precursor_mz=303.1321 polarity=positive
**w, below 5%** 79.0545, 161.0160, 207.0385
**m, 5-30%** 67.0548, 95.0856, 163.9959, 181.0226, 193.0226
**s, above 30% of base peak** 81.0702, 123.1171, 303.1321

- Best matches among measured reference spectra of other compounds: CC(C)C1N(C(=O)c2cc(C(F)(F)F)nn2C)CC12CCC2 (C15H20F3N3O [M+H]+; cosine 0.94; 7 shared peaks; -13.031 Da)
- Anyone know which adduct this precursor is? [M+H]+
- What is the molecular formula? C14H17F3N2O2
- Functional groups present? amide; trifluoromethyl
- Compound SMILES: C1CCC12CN(C(=O)c1conc1C(F)(F)F)C2C(C)C
- Instrument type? Bruker timsTOF Pro 2
- CE: 20 eV
- CCS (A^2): 160.9
